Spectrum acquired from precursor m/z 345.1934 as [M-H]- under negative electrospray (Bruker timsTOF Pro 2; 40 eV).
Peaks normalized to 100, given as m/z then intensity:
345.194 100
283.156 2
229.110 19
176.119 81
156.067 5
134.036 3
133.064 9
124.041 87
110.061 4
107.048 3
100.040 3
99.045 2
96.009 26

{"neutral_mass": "346.2005", "precursor_ion": "C18H25N4O3-", "fragments": "229.110 C12H13N4O-; 176.119 C10H14N3-; 156.067 C7H10NO3-; 124.041 C6H6NO2-; 110.061 C6H8NO-", "formula": "C18H26N4O3", "rdbe": "8", "groups": "amide; methoxy; carbamate; pyridine; piperidine", "smiles": "COC(=O)N1CCCC(C(=O)Nc2ccc(N3CCCCC3)nc2)C1", "name": "methyl 3-{[6-(piperidin-1-yl)pyridin-3-yl]carbamoyl}piperidine-1-carboxylate"}
